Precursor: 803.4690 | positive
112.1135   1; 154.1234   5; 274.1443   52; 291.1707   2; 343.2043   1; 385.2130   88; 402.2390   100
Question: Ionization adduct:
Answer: [2M+H]+
Question: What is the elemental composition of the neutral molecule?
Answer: C22H31N3O4
Question: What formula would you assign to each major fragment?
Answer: 402.2390 C22H32N3O4+, 274.1443 C16H20NO3+, 154.1234 C9H16NO+
Question: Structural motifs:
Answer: amide; benzene ring; piperidine
Question: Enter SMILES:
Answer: CC1CCCC(C)N1C(=O)COc1ccc(C(=O)NC2(CC(N)=O)CCC2)cc1
Question: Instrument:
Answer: Bruker timsTOF Pro 2
Question: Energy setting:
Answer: stepped 20/40/60 eV
Question: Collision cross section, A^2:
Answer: 290.9
